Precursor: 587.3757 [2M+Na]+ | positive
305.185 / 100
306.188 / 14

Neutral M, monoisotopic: 282.1943
Elemental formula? C15H26N2O3
Fragment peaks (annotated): 305.185 C15H26N2NaO3+
Instrument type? Bruker timsTOF Pro 2
CE: 40 eV
Collision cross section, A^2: 248.3
